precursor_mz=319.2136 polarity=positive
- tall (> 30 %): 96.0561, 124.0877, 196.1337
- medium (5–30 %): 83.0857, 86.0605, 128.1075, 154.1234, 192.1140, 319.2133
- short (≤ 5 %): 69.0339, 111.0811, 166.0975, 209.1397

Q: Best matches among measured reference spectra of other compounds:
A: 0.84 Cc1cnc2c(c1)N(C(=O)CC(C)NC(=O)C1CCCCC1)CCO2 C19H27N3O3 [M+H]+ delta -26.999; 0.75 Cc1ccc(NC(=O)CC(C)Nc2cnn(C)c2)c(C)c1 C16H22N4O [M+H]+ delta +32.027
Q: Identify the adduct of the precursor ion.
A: [M+H]+
Q: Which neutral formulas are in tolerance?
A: C17H26N4O2 (+2.3 ppm), C12H27ClN8 (+5.0 ppm), C14H30N4O2S (-8.2 ppm); 13 CHNOPSFCl formulas within 10 ppm
Q: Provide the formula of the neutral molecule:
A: C17H26N4O2
Q: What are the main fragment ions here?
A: 196.1337 C11H18NO2+, 124.0877 C6H10N3+, 96.0561 C4H6N3+
Q: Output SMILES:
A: CC(CC(=O)N1CCCn2nccc21)NC(=O)C1CCCCC1
Q: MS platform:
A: Bruker timsTOF Pro 2
Q: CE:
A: stepped 20/40/60 eV
Q: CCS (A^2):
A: 181.6
